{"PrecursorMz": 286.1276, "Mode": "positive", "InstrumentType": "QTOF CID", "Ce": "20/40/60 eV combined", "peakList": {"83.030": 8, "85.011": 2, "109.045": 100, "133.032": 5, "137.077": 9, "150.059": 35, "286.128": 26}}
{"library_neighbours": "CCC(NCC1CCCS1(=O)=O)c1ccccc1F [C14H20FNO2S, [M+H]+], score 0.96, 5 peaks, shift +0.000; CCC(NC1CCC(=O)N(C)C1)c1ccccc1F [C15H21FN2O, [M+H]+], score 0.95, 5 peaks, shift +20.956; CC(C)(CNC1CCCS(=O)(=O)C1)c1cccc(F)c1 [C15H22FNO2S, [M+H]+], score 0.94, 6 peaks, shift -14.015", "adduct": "[M+H]+", "neutral_mass": "285.1199", "candidate_formulas": "C14H20FNO2S (+1.6 ppm), C11H18F3NO4 (+5.4 ppm), C9H15N7O4 (+6.2 ppm), C9H23N3O3S2 (+7.9 ppm); 20 CHNOPSFCl formulas within 10 ppm", "formula": "C14H20FNO2S", "fragments": "150.059 C5H12NO2S+, 137.077 C9H10F+, 133.032 C5H9O2S+, 109.045 C7H6F+", "diagnostic_ions": "109.045 = fluorobenzyl", "smiles": "CC(Cc1ccccc1F)NCC1CCCS1(=O)=O"}
